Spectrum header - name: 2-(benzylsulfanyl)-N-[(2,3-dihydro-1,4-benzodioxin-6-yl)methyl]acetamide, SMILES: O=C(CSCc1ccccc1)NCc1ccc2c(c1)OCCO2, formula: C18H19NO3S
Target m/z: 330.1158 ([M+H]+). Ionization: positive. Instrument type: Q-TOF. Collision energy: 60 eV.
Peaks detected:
m/z | 149.0602 | 123.0447 | 77.0390 | 91.0547 | 105.0340 | 121.0655 | 131.0495 | 93.0703 | 103.0546 | 152.0625 | 165.0700
height | 100 | 82 | 69 | 52 | 29 | 24 | 14 | 11 | 11 | 2 | 2
ann | C9H9O2+ | C7H7O2+ | C6H5+ | C7H7+ | C7H5O+ | C8H9O+ | C9H7O+ | C7H9+ | C8H7+ | - | -
CCS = 175.6
